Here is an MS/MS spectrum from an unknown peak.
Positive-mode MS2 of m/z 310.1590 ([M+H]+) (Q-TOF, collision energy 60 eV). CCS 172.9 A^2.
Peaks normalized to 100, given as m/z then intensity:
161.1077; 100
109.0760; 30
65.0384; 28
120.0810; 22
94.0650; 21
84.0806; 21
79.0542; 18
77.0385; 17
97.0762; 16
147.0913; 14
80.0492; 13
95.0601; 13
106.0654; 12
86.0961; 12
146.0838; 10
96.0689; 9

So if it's [M+H]+, the molecule itself is 310.1590 - 1.0073 = 309.1517 Da.
Mass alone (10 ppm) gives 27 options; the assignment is C15H23N3O2S, error +2.0 ppm, RDBE 6.
With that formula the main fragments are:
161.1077 C10H13N2+, loss of C5H11NO2S
147.0913 C9H11N2+, loss of C6H13NO2S
109.0760 C6H9N2+, loss of C9H15NO2S
97.0762 C5H9N2+, loss of C10H15NO2S
94.0650 C6H8N+, loss of C9H16N2O2S
84.0806 C5H10N+, loss of C10H14N2O2S; tetrahydropyridinium (piperidine type)
65.0384 C5H5+, loss of C10H19N3O2S
Compound: CC#CCCn1nc(C)c(S(=O)(=O)N2CCCCC2)c1C; Formula: C15H23N3O2S
